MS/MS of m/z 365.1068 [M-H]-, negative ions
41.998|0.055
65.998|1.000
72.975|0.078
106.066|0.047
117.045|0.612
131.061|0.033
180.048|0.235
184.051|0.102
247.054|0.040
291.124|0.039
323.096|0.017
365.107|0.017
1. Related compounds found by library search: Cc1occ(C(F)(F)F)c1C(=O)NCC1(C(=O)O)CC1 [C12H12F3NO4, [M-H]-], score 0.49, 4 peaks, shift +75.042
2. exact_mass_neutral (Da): 366.1150
3. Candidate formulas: C19H18N4O2S (-2.7 ppm), C13H17F3N4O5 (-2.8 ppm), C11H26Cl2FN4O2P (-3.7 ppm); 60 CHNOPSFCl formulas within 5 ppm
4. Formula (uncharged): C19H18N4O2S
5. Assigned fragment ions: 247.054 C12H11N2O2S-; 184.051 C10H6N3O-; 180.048 C9H10NOS-; 106.066 C7H8N-; 72.975 C2HOS-; 41.998 CNO-
6. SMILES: Cc1ccc(NC(=O)CSc2nc(=O)cc(N)n2-c2ccccc2)cc1
7. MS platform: Orbitrap ID-X
8. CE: merged NCE 15/20/60
